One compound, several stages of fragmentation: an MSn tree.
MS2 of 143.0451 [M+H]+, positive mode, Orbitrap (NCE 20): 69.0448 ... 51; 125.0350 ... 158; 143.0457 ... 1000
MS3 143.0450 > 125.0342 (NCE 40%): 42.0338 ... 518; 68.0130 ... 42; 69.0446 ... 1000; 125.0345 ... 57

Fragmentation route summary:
C5H7N2O3+ -(H2O)-> C5H5N2O2+
Which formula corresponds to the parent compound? C5H6N2O3. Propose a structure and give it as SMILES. Cn1cc(C(=O)O)[nH]c1=O.
